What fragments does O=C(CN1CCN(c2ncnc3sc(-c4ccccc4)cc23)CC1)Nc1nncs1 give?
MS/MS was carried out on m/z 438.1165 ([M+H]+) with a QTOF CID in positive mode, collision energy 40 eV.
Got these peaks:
311.117 21
309.117 251 C17H17N4S+
282.088 34
280.090 404 C16H14N3S+
278.074 21 C16H12N3S+
266.073 21 C15H12N3S+
256.073 75
254.075 999 C14H12N3S+
252.059 48 C14H10N3S+
228.059 129 C12H10N3S+
82.065 94 C5H8N+
Ion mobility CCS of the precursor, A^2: 203.8
